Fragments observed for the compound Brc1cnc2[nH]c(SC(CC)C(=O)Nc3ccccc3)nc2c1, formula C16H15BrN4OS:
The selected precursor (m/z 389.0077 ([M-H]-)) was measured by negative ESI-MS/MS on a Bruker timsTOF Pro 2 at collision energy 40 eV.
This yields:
195.950 | 92
226.916 | 185
227.923 | 999
267.954 | 86
286.994 | 896
295.948 | 66
Collision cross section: 182.4
